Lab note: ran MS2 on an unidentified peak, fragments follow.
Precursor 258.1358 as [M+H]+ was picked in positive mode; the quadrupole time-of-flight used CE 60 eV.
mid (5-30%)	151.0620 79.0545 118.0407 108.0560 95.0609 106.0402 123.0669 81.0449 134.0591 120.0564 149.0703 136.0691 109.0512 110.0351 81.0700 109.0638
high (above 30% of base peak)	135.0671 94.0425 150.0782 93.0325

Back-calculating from [M+H]+, 258.1358 - 1.0073 yields a neutral mass of 257.1285 Da.
Even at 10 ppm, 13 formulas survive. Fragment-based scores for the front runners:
C10H16FN5O2 -1.1 ppm, 97%
C11H20N3O2P -3.1 ppm, 95%
C13H15N5O +3.4 ppm, 98%
best_formula=C13H15N5O ppm_error=+3.4 rdbe=9
Given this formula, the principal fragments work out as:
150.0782 C6H8N5+, loss of C7H8O
135.0671 C6H7N4+, loss of C7H9NO
108.0560 C5H6N3+, loss of C8H10N2O
95.0609 C5H7N2+, loss of C8H9N3O
79.0545 C6H7+, loss of C7H9N5O
For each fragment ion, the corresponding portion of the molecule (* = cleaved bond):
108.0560 *c1cnc(C)nc1N
95.0609 *c1cnc(C)nc1*
79.0545 *C1CC1C1CC1
Our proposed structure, Cc1ncc(-c2noc(C3CC3C3CC3)n2)c(N)n1, matches the formula C13H15N5O.
